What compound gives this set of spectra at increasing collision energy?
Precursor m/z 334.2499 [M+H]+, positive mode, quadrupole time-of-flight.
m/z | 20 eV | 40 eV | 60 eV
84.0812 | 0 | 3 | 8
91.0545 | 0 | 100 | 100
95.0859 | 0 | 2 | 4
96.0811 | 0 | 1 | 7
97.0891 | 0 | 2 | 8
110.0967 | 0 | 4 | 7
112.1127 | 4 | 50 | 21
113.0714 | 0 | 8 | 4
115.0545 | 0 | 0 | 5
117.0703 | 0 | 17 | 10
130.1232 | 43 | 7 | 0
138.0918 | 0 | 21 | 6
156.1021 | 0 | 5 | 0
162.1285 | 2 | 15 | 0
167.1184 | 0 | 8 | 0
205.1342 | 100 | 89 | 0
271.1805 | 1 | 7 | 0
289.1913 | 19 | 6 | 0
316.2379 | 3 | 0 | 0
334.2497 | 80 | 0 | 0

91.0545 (C7H7+) becomes the base peak at high energy, while 205.1342 (C12H17N2O+) holds that role at low energy.
Question: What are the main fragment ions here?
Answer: 289.1913 C17H25N2O2+, 205.1342 C12H17N2O+, 162.1285 C11H16N+, 138.0918 C8H12NO+, 130.1232 C7H16NO+, 117.0703 C9H9+, 112.1127 C7H14N+, 91.0545 C7H7+
Question: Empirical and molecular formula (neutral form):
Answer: C19H31N3O2
Question: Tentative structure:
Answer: CN(C)C(CNC(=O)N1CCCC1C(C)(C)O)Cc1ccccc1
